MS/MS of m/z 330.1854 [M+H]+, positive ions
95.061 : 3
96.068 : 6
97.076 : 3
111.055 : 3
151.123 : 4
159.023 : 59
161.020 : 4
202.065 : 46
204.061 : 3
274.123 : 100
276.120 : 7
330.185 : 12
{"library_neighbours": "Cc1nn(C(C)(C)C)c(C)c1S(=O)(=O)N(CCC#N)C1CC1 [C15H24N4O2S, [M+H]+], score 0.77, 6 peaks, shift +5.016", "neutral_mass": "329.1773", "formula": "C15H27N3O3S", "neutral_losses": "C4H8 (butene) to 274.123", "groups": "sulfonamide; morpholine; pyrazole", "smiles": "Cc1nn(C(C)(C)C)c(C)c1S(=O)(=O)N1CCOCC1(C)C", "name": "4-[(1-tert-butyl-3,5-dimethyl-1H-pyrazol-4-yl)sulfonyl]-3,3-dimethylmorpholine", "instrument": "Bruker timsTOF Pro 2", "collision_energy": "stepped 20/40/60 eV", "ccs": "176.7"}
